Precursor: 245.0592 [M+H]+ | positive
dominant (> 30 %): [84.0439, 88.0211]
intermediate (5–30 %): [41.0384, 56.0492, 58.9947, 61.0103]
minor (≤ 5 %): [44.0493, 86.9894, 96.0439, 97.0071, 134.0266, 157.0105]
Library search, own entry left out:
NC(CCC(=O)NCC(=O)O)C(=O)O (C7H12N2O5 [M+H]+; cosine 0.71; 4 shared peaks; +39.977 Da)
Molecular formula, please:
C9H12N2O4S
Which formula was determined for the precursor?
C9H13N2O4S+
Putative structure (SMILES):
O=C1CCC(C(=O)N2CSCC2C(=O)O)N1
Name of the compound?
Pidotimod
Instrument:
Orbitrap ID-X
Collision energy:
NCE 60
